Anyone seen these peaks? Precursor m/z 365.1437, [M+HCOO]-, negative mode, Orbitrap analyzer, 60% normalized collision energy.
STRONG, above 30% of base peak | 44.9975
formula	C13H19F3N4O2
precursor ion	C14H20F3N4O4-
smiles	CC(C)(C)OC(=O)NCc1nnc2n1CC(C(F)(F)F)CC2
